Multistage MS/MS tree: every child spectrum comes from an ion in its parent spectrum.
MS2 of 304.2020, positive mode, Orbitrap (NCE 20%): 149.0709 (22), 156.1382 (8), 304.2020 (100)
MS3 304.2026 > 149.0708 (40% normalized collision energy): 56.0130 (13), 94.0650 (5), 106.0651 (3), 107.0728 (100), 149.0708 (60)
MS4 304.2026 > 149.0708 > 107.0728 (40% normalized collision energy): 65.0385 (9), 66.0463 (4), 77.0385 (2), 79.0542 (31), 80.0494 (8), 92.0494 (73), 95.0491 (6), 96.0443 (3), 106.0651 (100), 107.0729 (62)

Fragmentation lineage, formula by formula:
C17H26N3O2+ -(C9H17NO)-> C8H9N2O+ -(CNO)-> C7H9N+
1. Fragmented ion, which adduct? [M+H]+
2. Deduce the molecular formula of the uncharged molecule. C17H25N3O2
3. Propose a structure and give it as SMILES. Cc1cncc(CNC(=O)N2CCCC3(CCOCC3)C2)c1
